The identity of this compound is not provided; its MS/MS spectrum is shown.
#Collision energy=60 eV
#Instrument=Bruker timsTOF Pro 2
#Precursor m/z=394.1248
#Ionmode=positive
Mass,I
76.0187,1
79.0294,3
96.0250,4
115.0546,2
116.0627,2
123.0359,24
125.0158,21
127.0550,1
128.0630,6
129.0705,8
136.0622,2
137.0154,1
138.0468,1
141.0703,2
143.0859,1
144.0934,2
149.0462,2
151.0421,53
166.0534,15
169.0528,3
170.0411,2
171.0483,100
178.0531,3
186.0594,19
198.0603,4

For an [M+H]+ ion, the uncharged species has mass 394.1248 - 1.0073 = 393.1175 Da.
Elemental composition C18H18ClF2N5O (+1.9 ppm, RDBE 11), picked from 144 formulas within 10 ppm.
Main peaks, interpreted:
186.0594 C6H6F2N5+, loss of C12H13ClO
171.0483 C6H5F2N4+, loss of C12H14ClNO
125.0158 C7H6Cl+, loss of C11H13F2N5O; chlorobenzyl
Putative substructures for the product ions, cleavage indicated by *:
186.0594 *Nc1ccc2nnc(C(F)F)n2n1
171.0483 *c1ccc2nnc(C(F)F)n2n1
Structure: FC(F)c1nnc2ccc(NCC3(c4cccc(Cl)c4)CCOCC3)nn12 (C18H18ClF2N5O).
